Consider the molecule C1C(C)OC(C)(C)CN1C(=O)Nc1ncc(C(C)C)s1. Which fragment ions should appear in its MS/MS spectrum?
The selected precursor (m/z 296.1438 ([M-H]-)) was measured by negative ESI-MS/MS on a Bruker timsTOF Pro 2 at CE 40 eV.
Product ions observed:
mz	80.051	84.082	95.062	97.994	112.076	141.049	196.109
Int.	6	17	8	63	9	40	100
CCS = 180.4
